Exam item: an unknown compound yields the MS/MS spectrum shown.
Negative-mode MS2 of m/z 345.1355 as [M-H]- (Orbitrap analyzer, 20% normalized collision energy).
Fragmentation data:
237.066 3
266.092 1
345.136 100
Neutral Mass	346.1430
Precursor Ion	C20H17N4O2-
Fragments	237.066 C14H9N2O2-
Formula	C20H18N4O2
Rdbe	14
Groups	amide; benzene ring; pyridine
Smiles	n1cccc(C(=O)Nc2cccc(C(=O)Nc3cc(C)ccn3)c2C)c1
